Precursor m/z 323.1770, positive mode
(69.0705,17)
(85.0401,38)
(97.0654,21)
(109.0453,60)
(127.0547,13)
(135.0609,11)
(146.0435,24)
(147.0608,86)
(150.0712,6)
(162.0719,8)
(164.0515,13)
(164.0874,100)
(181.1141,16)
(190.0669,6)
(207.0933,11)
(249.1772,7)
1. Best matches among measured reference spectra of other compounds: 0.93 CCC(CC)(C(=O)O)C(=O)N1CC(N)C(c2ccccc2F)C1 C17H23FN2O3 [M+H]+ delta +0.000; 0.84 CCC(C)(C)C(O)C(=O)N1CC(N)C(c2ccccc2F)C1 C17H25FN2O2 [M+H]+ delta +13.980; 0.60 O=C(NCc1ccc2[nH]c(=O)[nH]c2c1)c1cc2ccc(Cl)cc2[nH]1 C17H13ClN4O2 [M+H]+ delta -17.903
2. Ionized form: [M+H]+
3. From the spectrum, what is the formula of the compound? C17H23FN2O3
4. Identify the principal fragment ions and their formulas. 181.1141 C10H14FN2+, 164.0874 C10H11FN+, 147.0608 C10H8F+, 127.0547 C10H7+, 109.0453 C7H6F+, 97.0654 C6H9O+, 85.0401 C3H5N2O+, 69.0705 C5H9+
5. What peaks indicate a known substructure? 109.0453 = fluorobenzyl
6. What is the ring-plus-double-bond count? 7
7. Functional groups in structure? carboxylic acid; amide; primary amine; benzene ring; pyrrolidine; aryl fluoride
8. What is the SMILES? CCC(CC)(C(=O)O)C(=O)N1CC(N)C(c2cccc(F)c2)C1
9. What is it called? rac-2-[(3R,4S)-3-amino-4-(3-fluorophenyl)pyrrolidine-1-carbonyl]-2-ethylbutanoic acid
10. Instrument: Bruker timsTOF Pro 2
11. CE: 40 eV
12. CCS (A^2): 172.4
